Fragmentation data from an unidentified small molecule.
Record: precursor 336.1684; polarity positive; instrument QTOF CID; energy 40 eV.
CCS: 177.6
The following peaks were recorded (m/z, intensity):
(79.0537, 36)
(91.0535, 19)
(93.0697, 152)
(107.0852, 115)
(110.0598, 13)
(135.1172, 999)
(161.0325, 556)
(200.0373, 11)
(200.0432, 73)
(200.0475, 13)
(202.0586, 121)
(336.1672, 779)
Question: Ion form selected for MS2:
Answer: [M+Na]+
Question: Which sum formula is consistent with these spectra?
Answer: C18H23N3O2
Question: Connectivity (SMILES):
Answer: Cc1ocnc1C(=O)N(CCC#N)C12CC3CC(CC(C3)C1)C2
